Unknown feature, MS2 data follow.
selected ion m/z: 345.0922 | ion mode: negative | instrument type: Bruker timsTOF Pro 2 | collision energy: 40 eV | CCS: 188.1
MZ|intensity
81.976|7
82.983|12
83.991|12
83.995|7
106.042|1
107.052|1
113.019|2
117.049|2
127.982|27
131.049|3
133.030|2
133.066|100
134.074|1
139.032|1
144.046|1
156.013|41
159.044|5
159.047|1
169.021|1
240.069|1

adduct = [M-H]-
formula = C17H18N2O4S
smiles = CCOC(=O)c1csc(CNC(=O)C2CCOc3ccccc32)n1
